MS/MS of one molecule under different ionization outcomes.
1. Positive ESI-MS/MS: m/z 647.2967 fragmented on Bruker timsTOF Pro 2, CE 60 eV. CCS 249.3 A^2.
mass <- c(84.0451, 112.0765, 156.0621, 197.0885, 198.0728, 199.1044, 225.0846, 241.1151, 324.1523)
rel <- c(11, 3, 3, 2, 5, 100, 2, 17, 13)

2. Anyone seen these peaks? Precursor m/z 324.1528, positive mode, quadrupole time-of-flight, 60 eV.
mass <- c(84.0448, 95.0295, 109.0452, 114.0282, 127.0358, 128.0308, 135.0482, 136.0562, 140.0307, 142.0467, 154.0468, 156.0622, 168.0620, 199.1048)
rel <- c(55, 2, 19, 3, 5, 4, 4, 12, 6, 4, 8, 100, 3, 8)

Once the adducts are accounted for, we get 323.1447 from 647.2967 as [2M+H]+, 323.1455 from 324.1528 as [M+H]+.
Neutral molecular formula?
C16H19F2N3O2
Major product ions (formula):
from the [2M+H]+ precursor, 324.1523 C16H20F2N3O2+, 241.1151 C12H15F2N2O+, 199.1044 C10H13F2N2+, 156.0621 C8H8F2N+, 84.0451 C4H6NO+
Structure, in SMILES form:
O=C1CCC(CC(=O)N2CCN(c3cccc(F)c3F)CC2)N1
Q: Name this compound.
5-{2-[4-(2,3-difluorophenyl)piperazin-1-yl]-2-oxoethyl}pyrrolidin-2-one
